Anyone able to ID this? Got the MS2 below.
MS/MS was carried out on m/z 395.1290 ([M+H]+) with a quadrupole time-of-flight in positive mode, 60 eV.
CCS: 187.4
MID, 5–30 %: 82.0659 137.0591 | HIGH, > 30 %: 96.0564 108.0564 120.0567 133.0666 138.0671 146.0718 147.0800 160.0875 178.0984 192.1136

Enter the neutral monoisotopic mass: 394.1208
Which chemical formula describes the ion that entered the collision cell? C18H21ClFN4O3+
Which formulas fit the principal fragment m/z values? 192.1136 C10H14N3O+; 146.0718 C8H8N3+; 82.0659 C5H8N+
m/z 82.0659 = C5H8N+
Q: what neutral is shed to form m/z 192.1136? C8H7ClFNO2
Formula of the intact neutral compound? C18H20ClFN4O3
How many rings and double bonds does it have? 10
Which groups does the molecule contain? amide, methoxy, benzene ring, pyrrolidine, pyrimidine, aryl fluoride, aryl chloride
Inferred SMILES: COC1CC(CNC(=O)COc2ccc(F)cc2Cl)N(c2ccncn2)C1
